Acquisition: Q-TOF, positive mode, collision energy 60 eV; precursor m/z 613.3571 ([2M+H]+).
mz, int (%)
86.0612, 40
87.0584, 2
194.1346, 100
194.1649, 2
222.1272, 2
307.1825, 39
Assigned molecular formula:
C17H23FN2O2
Moieties:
amide; alcohol; secondary amine; benzene ring; piperidine; pyrrolidine; aryl fluoride
State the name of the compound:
5-{4-[(3-fluorophenyl)methyl]piperidine-1-carbonyl}pyrrolidin-3-ol
Structural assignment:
O=C(C1CC(O)CN1)N1CCC(Cc2cccc(F)c2)CC1
